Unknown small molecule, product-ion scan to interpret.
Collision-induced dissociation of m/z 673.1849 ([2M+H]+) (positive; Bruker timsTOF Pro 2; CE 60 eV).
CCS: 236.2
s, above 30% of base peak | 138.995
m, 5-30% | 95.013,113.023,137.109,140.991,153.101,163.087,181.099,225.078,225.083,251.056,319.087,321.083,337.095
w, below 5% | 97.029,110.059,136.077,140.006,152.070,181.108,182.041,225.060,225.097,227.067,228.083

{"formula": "C16H17ClN2O4", "smiles": "O=C(c1cccc(Cl)c1)N1CCN(C(=O)C2(C(=O)O)CC2)CC1"}
